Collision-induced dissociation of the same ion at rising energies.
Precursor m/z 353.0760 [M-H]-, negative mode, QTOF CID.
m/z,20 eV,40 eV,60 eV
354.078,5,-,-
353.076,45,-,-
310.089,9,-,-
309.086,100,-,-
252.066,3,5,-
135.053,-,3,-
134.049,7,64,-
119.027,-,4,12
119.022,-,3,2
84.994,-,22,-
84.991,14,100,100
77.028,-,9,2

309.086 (C15H12F3N2O2-) dominates at low energy and 84.991 (CF3O-) at high energy.
Proposed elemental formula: C16H13F3N2O4. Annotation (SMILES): CN(Cc1ccc(OC(F)(F)F)cc1)C(=O)c1ccc(C(=O)O)nc1.
